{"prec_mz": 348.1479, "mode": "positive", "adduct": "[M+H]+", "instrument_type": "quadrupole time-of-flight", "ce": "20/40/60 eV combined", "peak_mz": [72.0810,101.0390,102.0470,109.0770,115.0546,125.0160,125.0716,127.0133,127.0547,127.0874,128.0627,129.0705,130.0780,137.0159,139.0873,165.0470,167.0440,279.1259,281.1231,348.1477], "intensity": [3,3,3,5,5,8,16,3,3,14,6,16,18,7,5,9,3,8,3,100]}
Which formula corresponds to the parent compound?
C18H22ClN3O2
Structure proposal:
Cc1nn(C)c(C)c1OCC(=O)NCC1(c2ccccc2Cl)CC1
